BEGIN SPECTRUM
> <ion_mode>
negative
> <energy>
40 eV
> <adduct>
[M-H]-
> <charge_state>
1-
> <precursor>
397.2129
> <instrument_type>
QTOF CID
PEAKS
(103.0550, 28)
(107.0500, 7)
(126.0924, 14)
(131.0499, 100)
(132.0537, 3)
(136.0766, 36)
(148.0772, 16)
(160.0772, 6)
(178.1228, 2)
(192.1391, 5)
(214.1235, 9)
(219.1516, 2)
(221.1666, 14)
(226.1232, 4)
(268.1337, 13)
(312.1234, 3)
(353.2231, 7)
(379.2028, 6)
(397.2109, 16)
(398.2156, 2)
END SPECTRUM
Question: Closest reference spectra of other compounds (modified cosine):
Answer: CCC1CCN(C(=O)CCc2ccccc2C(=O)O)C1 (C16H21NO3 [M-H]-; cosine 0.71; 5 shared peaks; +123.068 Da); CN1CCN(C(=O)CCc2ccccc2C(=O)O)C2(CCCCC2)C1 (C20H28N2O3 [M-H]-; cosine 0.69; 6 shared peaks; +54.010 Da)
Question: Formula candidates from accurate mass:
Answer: C23H30N2O4 (-1.0 ppm), C16H35N2O7P (+5.0 ppm), C21H35O5P (-5.1 ppm), C15H35ClN6O2S (-7.3 ppm); 66 CHNOPSFCl formulas within 10 ppm
Question: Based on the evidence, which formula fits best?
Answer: C23H30N2O4
Question: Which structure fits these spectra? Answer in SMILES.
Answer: O=C(O)c1ccccc1CCC(=O)N1CCC2(CC1)CC2C(=O)N1CCCCC1
